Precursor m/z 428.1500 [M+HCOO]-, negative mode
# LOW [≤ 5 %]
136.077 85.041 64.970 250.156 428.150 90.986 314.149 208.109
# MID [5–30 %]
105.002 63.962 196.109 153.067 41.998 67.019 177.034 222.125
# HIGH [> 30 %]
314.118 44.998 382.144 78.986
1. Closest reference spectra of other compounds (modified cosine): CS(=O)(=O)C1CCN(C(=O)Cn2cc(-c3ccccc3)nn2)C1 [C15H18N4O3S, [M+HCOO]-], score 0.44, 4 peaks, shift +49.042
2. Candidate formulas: C17H25N3O5S (+0.8 ppm), C25H21NO3 (-0.9 ppm), C15H27FNO7P (+2.3 ppm); 48 CHNOPSFCl formulas within 5 ppm
3. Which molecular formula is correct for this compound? C17H25N3O5S
4. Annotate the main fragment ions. 382.144 C17H24N3O5S-, 314.118 C13H20N3O4S-, 196.109 C9H14N3O2-, 153.067 C7H9N2O2-, 105.002 C3H5O2S-, 78.986 CH3O2S-, 63.962 O2S-, 41.998 CNO-
5. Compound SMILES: O=C(NCCN1CCS(=O)(=O)CC1)C1CCCCN1C(=O)c1ccco1
6. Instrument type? Orbitrap ID-X, MSn scans merged into one pseudo-MS2
7. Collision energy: stepped or merged NCE 15/20/40/60
